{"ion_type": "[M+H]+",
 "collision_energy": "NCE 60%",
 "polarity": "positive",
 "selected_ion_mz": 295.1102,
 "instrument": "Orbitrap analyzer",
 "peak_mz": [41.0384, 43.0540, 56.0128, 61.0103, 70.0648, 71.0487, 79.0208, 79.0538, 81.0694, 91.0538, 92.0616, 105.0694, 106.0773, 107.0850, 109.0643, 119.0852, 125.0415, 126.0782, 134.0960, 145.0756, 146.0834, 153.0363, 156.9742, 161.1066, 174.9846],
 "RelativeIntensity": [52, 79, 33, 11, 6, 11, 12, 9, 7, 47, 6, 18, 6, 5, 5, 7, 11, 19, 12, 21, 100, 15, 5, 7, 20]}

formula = C14H18N2O3S
smiles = Cc1ccc(S(=O)(=O)Cc2noc(C(C)C)n2)cc1C
